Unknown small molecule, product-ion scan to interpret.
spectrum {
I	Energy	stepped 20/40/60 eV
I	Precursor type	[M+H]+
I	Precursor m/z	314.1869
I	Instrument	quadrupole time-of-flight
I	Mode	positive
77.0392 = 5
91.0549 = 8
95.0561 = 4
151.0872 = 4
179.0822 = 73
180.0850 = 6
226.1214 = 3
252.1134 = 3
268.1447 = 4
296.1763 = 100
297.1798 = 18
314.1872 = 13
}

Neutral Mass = 313.1790
Precursor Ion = C18H24N3O2+
Fragments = 296.1763 C18H22N3O+, 179.0822 C9H11N2O2+, 91.0549 C7H7+
Neutral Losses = H2O (water) to 296.1763
Diagnostic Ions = 91.0549 = benzyl/tropylium, 77.0392 = phenyl
Formula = C18H23N3O2
Rdbe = 9
Groups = amide, benzene ring
Name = 5,6-diethyl-N-(3-ethyl-4-methylphenyl)-3-oxo-2,3-dihydropyridazine-4-carboxamide
Smiles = CCc1cc(NC(=O)c2c(CC)c(CC)n[nH]c2=O)ccc1C
